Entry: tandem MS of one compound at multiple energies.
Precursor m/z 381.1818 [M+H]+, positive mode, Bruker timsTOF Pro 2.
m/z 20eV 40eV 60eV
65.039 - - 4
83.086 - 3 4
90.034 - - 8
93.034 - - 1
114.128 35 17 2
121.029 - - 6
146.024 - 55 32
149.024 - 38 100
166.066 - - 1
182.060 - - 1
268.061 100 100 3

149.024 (C8H5O3+) becomes the base peak at high energy, while 268.061 (C15H10NO4+) holds that role at low energy.
{"fragments": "268.061 C15H10NO4+, 149.024 C8H5O3+, 146.024 C8H4NO2+, 114.128 C7H16N+", "formula": "C22H24N2O4", "smiles": "CN(C(=O)c1ccccc1NC(=O)c1cccc2c1OCO2)C1CCCCC1"}
